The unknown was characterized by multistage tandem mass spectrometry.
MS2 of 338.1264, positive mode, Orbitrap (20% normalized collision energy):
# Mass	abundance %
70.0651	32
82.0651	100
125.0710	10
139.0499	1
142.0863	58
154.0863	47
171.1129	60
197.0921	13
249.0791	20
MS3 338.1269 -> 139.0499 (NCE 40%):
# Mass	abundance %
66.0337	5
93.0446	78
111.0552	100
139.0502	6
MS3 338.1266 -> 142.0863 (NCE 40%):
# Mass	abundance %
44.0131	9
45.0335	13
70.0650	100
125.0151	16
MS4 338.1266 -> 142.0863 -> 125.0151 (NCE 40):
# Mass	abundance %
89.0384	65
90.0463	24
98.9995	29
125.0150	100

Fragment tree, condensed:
C16H21ClN3O3+ -(C10H14ClNO)-> C6H7N2O2+
C16H21ClN3O3+ -(C9H9ClN2O)-> C7H12NO2+
Q: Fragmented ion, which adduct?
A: [M+H]+
Q: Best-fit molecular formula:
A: C16H20ClN3O3
Q: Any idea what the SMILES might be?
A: CC1OC2(CCN(C(=O)NCc3ccccc3Cl)CC2)NC1=O
